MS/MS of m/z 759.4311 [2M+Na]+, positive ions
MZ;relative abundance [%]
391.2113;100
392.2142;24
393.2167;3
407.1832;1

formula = C21H28N4O2
instrument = Bruker timsTOF Pro 2
collision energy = 40 eV
ccs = 273.3
